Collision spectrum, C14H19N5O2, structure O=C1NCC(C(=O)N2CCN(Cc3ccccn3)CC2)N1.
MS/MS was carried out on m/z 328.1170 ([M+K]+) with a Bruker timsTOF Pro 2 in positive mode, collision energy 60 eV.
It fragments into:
81.047|0.12
96.010|0.23 (C4H2NO2+)
100.076|0.27 (C5H10NO+)
104.049|0.23 (C7H6N+)
109.075|0.26 (C6H9N2+)
122.095|0.15
125.071|0.32 (C6H9N2O+)
135.090|0.34 (C8H11N2+)
136.087|0.17 (C7H10N3+)
136.099|0.20 (C8H12N2+)
137.107|1.00 (C8H13N2+)
149.107|0.50 (C9H13N2+)
150.110|0.28
163.123|0.19 (C10H15N2+)
165.059|0.19
165.067|0.16
